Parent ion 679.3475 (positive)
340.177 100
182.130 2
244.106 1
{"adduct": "[2M+H]+", "formula": "C18H21N5O2", "fragments": "340.177 C18H22N5O2+", "smiles": "O=C(Cc1ccc2cn[nH]c2c1)NC1CCOC1c1cnn(C)c1C", "instrument": "Bruker timsTOF Pro 2", "collision_energy": "20 eV", "ccs": "242.1"}
